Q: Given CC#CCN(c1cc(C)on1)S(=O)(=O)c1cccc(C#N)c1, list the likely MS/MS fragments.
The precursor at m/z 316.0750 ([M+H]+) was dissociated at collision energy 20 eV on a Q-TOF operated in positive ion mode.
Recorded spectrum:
276.0445 999 C12H10N3O3S+
165.9963 921 C7H4NO2S+
264.0444 678 C11H10N3O3S+
102.0345 196 C7H4N+
316.0758 114 C15H14N3O3S+
150.0793 102 C8H10N2O+
135.0557 97 C7H7N2O+
150.0013 93 C7H4NOS+
130.0405 70
123.0561 60
107.0608 58 C6H7N2+
149.0711 46 C8H9N2O+
121.0764 42 C7H9N2+
274.0658 37 C13H12N3O2S+
184.0639 30
108.0686 30 C6H8N2+
156.0565 28
CCS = 169.2
